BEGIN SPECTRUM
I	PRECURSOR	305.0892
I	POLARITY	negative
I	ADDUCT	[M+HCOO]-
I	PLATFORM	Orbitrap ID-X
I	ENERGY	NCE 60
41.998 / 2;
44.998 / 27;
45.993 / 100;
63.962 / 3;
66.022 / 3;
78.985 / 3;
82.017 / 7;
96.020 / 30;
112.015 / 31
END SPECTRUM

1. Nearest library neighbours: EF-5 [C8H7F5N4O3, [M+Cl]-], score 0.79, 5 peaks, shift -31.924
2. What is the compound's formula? C12H12N4O3
3. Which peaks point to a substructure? 41.998 = cyanate
4. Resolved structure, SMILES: c1(CNC(=O)Cn2ccnc2[N+](=O)[O-])ccccc1
5. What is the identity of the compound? Benznidazole
